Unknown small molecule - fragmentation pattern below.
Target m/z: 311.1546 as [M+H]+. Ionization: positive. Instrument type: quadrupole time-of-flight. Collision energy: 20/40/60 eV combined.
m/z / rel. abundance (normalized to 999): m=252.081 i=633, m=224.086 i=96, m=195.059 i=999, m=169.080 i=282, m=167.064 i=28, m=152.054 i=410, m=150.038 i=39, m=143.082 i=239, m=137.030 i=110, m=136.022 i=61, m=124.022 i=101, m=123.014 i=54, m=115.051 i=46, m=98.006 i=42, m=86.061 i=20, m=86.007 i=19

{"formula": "C14H22N4O2S", "smiles": "CCN(C)C(=O)CNC(=O)N1CCC(c2nccs2)CC1"}
